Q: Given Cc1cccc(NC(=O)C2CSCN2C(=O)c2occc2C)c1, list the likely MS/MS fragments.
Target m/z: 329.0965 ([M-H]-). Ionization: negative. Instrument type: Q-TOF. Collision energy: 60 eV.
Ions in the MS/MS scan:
strong (>30%): 84.976 [C3HOS-] 106.067 [C7H8N-]
medium (5-30%): 81.035 [C5H5O-]
CCS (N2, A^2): 178.1
